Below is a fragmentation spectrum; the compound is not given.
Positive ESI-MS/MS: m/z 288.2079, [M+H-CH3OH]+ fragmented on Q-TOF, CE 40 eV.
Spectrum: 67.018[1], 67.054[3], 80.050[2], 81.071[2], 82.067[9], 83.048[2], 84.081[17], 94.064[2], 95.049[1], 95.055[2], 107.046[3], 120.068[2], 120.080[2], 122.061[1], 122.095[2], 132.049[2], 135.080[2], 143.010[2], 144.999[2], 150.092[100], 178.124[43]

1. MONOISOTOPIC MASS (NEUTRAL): 319.2260
2. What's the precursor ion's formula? C17H26N3O+
3. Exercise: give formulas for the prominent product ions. 178.124 C11H16NO+; 150.092 C9H12NO+; 84.081 C5H10N+; 82.067 C5H8N+
4. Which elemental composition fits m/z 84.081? C5H10N+
5. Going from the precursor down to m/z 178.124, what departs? C6H10N2
6. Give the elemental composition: C18H29N3O2
7. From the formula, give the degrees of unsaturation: 6
8. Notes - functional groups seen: amide; methoxy; pyrrolidine; imidazole
9. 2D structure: COC1(CC(=O)N2CCCC2Cn2ccnc2C(C)C)CCC1
